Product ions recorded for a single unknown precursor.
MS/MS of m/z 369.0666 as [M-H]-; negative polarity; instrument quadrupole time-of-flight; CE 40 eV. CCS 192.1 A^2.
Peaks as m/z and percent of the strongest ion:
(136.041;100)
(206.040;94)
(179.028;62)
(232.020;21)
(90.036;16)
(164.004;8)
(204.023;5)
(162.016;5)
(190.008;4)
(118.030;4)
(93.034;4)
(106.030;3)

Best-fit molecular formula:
C17H14N4O4S
2D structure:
C(=O)(Cc1ccccc1[N+](=O)[O-])Nc1nc2ccc(NC(C)=O)cc2s1
